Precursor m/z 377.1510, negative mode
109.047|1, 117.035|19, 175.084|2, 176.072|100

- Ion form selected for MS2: [M-H]-
- Formula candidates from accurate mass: C22H22N2O4 (+0.8 ppm), C15H27N2O7P (+7.1 ppm), C13H25F3N2O7 (-8.2 ppm); 101 CHNOPSFCl formulas within 10 ppm
- So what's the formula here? C22H22N2O4
- Which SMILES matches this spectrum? c12ccccc1cc(C(C)NC(=O)COc1cccc(N3CCCC3=O)c1)o2
- Instrument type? Bruker timsTOF Pro 2
- Which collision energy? 40 eV
- CCS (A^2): 189.4
